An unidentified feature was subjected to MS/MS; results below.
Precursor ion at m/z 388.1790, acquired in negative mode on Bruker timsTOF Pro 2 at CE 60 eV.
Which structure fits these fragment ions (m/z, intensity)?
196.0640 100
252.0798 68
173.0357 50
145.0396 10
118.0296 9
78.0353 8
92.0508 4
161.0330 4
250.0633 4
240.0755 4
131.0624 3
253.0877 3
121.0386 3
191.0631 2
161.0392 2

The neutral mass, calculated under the [M-H]- assumption, is 388.1790 + 1.0073 = 389.1863 Da.
Elemental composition C22H23N5O2 (+2.8 ppm, RDBE 14), picked from 76 formulas within 10 ppm.
Annotated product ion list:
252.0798 C14H10N3O2-, loss of C8H12N2
250.0633 C14H8N3O2-, loss of C8H14N2
173.0357 C9H5N2O2-, loss of C13H17N3
131.0624 C8H7N2-, loss of C14H15N3O2
118.0296 C7H4NO-, loss of C15H18N4O
92.0508 C6H6N-, loss of C16H16N4O2
78.0353 C5H4N-, loss of C17H18N4O2
Explained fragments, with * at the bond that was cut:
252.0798 *CN(*)C(=O)c1cccc(NC(=O)c2cccnc2)c1
250.0633 *CN(*)C(=O)c1cccc(NC(=O)c2cccnc2)c1
92.0508 *Nc1cccc(*)c1
78.0353 *c1cccnc1
Identified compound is N-{3-[2-(3,5-dimethyl-1H-pyrazol-4-yl)pyrrolidine-1-carbonyl]phenyl}pyridine-3-carboxamide; C22H23N5O2; Cc1n[nH]c(C)c1C1CCCN1C(=O)c1cccc(NC(=O)c2cccnc2)c1
